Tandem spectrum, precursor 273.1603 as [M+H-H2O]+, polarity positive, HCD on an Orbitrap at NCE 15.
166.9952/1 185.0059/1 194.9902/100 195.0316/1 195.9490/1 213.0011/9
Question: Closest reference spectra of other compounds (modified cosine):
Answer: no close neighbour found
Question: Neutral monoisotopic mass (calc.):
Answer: 290.1630
Question: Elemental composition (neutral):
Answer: C16H22N2O3
